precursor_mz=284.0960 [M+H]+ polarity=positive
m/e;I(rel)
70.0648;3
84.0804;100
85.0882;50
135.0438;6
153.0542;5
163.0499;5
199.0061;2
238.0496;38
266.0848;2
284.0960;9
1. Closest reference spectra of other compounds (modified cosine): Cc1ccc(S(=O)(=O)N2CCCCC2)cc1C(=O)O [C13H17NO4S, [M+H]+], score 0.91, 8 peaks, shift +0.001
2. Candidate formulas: C14H13N5S (-1.6 ppm), C8H12F3N5O3 (-1.8 ppm), C13H17NO4S (+3.2 ppm); 12 CHNOPSFCl formulas within 5 ppm
3. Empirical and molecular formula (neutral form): C13H17NO4S
4. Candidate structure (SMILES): Cc1ccc(C(=O)O)cc1S(=O)(=O)N1CCCCC1
5. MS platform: Orbitrap ID-X
6. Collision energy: 30% (normalized)
